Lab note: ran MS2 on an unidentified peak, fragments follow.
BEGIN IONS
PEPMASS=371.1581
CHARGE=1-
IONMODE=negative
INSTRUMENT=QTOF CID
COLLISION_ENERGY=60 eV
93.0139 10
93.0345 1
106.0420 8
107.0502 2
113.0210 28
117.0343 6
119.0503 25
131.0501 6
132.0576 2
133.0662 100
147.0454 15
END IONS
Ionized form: [M-H]-
Monoisotopic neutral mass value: 372.1649
Which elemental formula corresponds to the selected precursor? C21H21F2N2O2-
Annotate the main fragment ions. 133.0662 C9H9O-, 119.0503 C8H7O-, 113.0210 C6H3F2-
Determine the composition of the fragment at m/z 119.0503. C8H7O-
Assign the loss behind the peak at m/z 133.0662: C12H12F2N2O
Which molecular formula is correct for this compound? C21H22F2N2O2
What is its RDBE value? 11
functional_groups: amide, tertiary amine, benzene ring, pyrrolidine, aryl fluoride
Structure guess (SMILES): CN1CCC(NC(=O)C2COc3ccccc3C2)C1c1ccc(F)c(F)c1
